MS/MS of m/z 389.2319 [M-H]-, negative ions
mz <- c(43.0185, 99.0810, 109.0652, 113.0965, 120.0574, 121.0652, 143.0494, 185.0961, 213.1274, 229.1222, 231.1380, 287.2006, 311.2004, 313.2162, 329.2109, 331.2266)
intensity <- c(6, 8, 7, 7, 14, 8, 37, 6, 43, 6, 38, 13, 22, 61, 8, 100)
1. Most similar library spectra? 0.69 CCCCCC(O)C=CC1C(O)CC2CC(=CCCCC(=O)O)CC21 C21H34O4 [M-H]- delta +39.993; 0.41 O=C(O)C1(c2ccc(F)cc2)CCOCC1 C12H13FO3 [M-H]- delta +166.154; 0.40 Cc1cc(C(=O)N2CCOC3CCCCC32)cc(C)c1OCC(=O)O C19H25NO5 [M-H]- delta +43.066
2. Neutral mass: 390.2406
3. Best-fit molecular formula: C23H34O5
4. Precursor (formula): C23H33O5-
5. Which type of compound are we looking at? Benzene and substituted derivatives / Phenoxyacetic acid derivatives
6. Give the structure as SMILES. CCCCCC(O)CCC1C(O)CC2Cc3c(cccc3OCC(=O)O)CC21
7. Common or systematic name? Treprostinil
8. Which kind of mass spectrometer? Orbitrap ID-X
9. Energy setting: NCE 60
